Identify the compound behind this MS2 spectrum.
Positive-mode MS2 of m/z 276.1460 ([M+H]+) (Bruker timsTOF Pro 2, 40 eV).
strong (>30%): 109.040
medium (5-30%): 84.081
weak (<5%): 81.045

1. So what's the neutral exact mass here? 275.1382
2. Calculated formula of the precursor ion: C13H18N5O2+
3. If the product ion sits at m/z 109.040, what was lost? C8H13N3O
4. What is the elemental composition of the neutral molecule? C13H17N5O2
5. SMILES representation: c1n[nH]cc1OC1CCCC1NC(=O)c1n[nH]cc1C
